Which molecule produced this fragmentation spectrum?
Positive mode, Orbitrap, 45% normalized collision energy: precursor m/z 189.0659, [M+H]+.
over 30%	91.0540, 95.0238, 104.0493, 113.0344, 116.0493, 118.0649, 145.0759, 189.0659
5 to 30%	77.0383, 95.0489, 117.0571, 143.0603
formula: C10H8N2O2
smiles: c1ccccc1-n1cncc1C(=O)O
